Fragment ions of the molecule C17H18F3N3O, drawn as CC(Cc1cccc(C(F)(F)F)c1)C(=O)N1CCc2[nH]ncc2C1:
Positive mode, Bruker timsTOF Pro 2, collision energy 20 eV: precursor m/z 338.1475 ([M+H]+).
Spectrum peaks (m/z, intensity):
strong (>30%): 122.0719 298.1358 [C17H17FN3O+] 318.1421 [C17H18F2N3O+] 338.1484 [C17H19F3N3O+]
weak (<5%): 124.0869 [C6H10N3+] 269.1086 278.1310 [C17H16N3O+]
Ion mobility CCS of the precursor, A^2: 169.8
